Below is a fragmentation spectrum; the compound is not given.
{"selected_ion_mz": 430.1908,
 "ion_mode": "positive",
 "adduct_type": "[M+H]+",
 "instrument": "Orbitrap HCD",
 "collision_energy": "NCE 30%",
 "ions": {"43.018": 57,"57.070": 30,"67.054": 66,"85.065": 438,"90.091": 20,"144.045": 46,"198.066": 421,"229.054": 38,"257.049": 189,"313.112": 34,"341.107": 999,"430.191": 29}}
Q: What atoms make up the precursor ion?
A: C21H28N5O3S+
Q: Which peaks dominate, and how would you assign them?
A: 341.107 C17H17N4O2S+, 257.049 C12H9N4OS+, 85.065 C5H9O+, 67.054 C5H7+, 43.018 C2H3O+
Q: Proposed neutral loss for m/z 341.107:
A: C4H11NO
Q: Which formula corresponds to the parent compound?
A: C21H27N5O3S
Q: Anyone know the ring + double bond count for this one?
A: 11
Q: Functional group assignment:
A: amide, methoxy, thioether, benzene ring, indole
Q: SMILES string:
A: c1ccc2c(-c3nnc(SCC(=O)NCCCOC)n3CC3CCCO3)c[nH]c2c1
